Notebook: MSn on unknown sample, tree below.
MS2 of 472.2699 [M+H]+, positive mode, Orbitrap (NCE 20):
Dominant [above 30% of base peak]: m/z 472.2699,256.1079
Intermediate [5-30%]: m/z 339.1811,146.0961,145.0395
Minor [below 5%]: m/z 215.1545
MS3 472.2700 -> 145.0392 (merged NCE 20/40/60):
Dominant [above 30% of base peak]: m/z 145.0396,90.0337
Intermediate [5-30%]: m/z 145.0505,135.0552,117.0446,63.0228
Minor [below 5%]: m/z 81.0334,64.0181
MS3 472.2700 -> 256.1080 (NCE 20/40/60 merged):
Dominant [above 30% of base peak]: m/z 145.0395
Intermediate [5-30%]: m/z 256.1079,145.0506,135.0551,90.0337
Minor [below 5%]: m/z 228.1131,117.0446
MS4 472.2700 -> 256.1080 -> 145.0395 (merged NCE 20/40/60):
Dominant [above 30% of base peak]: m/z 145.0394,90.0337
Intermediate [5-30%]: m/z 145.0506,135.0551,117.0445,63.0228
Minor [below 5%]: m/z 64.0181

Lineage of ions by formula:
C28H34N5O2+ -(C20H29N3O)-> C8H5N2O+
C28H34N5O2+ -(C14H20N2)-> C14H14N3O2+ -(C6H9NO)-> C8H5N2O+
Which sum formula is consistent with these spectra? C28H33N5O2. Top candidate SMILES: CC1Cc2ccccc2N1C1CCN(C(=O)C2CCCN(C(=O)c3ccc4[nH]ncc4c3)C2)CC1.
